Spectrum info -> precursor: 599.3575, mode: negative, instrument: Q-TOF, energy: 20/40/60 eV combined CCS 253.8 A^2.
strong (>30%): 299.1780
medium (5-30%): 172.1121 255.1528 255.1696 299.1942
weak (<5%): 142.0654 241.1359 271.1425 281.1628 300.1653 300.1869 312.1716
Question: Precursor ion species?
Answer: [2M-H]-
Question: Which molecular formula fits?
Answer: C18H24N2O2
Question: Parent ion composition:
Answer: C36H47N4O4-
Question: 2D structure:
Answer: CC(O)C1(NC(=O)c2cc3cc(C(C)(C)C)ccc3[nH]2)CC1
Question: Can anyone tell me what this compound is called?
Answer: 5-tert-butyl-N-[1-(1-hydroxyethyl)cyclopropyl]-1H-indole-2-carboxamide
